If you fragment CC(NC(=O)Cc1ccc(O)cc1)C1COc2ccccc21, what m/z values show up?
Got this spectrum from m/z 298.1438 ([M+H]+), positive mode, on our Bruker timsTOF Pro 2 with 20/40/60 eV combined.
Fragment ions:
**MAJOR** 91.0547 / 107.0496 / 147.0809
**MODERATE** 77.0392 / 119.0860 / 164.1074 / 298.1439
**MINOR** 132.0574
CCS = 168.8
